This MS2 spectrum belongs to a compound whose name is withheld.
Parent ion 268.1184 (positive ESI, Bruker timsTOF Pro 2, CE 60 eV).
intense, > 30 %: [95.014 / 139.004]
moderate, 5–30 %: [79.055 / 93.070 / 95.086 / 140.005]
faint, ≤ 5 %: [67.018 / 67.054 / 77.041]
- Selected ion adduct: [M+H]+
- Deduce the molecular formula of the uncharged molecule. C13H17NO5
- Any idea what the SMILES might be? O=C(O)c1ccc(C(=O)NCC2CCCCC2O)o1
